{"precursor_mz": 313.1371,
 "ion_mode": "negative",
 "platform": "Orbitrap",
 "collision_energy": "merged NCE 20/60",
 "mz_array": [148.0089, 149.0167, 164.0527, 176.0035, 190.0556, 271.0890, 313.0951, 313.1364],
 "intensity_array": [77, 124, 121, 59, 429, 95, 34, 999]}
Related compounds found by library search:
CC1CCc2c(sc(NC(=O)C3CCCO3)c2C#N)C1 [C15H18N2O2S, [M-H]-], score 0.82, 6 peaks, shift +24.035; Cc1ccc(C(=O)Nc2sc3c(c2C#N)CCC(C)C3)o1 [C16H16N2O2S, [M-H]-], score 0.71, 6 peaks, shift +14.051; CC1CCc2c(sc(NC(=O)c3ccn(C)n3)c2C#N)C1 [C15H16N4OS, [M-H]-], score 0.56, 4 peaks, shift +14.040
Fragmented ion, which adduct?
[M-H]-
Suggest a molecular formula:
C18H22N2OS
Rings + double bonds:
9
Top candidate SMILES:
CC1CCc2c(sc(NC(=O)C3CC4CCC3C4)c2C#N)C1
Assigned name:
N-(3-cyano-6-methyl-4,5,6,7-tetrahydro-1-benzothiophen-2-yl)bicyclo[2.2.1]heptane-2-carboxamide
